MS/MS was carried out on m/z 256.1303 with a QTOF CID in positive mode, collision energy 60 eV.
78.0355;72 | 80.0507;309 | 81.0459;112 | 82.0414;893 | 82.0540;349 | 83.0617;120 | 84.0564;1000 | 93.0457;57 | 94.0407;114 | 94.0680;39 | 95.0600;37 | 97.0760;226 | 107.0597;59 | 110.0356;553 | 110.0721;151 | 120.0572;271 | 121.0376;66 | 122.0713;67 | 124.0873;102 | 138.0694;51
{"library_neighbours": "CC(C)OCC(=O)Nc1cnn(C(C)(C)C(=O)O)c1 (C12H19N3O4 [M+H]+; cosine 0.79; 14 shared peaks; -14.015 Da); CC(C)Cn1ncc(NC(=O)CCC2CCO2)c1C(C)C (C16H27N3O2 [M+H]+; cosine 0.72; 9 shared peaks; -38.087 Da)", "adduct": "[M+H]+", "neutral_mass": "255.1219", "formula": "C11H17N3O4", "smiles": "COCCC(=O)Nc1cnn(C(C)(C)C(=O)O)c1", "name": "2-[4-(3-methoxypropanamido)-1H-pyrazol-1-yl]-2-methylpropanoic acid"}
